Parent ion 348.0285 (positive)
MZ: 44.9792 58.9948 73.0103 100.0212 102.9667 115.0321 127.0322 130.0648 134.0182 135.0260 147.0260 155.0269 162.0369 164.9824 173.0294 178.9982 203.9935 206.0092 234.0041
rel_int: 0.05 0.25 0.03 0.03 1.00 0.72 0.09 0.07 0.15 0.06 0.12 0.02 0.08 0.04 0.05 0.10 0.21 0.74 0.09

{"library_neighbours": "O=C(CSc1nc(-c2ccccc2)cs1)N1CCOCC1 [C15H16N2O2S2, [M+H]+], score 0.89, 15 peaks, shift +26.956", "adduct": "[M+H]+", "formula": "C15H13N3OS3", "rdbe": "11", "smiles": "Cc1csc(NC(=O)CSc2nc(-c3ccccc3)cs2)n1", "instrument": "Orbitrap ID-X", "collision_energy": "NCE 60"}
